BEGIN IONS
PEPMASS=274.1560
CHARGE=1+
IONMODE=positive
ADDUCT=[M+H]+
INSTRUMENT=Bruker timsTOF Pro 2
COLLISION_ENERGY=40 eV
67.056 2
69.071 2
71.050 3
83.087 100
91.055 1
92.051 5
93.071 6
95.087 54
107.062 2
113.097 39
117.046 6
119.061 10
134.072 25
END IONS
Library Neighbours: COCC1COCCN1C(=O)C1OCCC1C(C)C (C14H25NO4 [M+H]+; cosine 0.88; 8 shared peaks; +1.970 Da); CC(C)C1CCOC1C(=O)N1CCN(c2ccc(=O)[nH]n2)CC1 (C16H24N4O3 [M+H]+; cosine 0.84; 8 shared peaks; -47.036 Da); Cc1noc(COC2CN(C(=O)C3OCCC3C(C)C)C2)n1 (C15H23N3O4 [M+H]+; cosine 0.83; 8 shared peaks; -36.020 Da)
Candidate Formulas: C10H22F3N3S (+0.3 ppm), C15H19N3O2 (+3.6 ppm), C12H23N3O2S (-8.7 ppm); 14 CHNOPSFCl formulas within 10 ppm
Formula: C15H19N3O2
Fragments: 134.072 C7H8N3+, 119.061 C7H7N2+, 117.046 C7H5N2+, 113.097 C7H13O+, 95.087 C7H11+, 93.071 C7H9+, 92.051 C6H6N+, 83.087 C6H11+
Smiles: Cc1cccnc1-c1noc(C2OCCC2C(C)C)n1
